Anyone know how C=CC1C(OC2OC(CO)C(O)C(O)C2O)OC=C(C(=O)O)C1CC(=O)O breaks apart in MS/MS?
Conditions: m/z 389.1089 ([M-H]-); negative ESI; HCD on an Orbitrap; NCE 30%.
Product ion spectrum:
MEDIUM: 71.0135 / 95.0500 / 101.0241 / 113.0242 / 119.0348 / 139.0035 / 165.0554 / 183.0658
STRONG: 59.0135 / 69.0343 / 89.0241 / 121.0657
